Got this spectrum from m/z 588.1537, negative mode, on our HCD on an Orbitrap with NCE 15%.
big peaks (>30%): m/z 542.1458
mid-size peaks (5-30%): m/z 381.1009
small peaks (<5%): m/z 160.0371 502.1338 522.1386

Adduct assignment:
[M+HCOO]-
What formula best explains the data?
C26H24F3N5O3S
Structure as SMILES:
NS(=O)(=O)c1ccc(-n2nc(CCCNC(=O)Nc3ccc(C(F)(F)F)cc3)cc2-c2ccccc2)cc1
Compound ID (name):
PTUPB
